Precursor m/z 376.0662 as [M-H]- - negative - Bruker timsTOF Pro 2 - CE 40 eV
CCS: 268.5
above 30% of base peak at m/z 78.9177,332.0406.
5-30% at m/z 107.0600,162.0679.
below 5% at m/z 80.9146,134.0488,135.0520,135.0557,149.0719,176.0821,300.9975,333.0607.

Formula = C17H20BrN3O2
Smiles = CC1Cc2c(C(=O)N(C)Cc3ccc(Br)cc3)n[nH]c2C(C)O1
Name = rac-(5R,7S)-N-[(4-bromophenyl)methyl]-N,5,7-trimethyl-1H,4H,5H,7H-pyrano[3,4-c]pyrazole-3-carboxamide
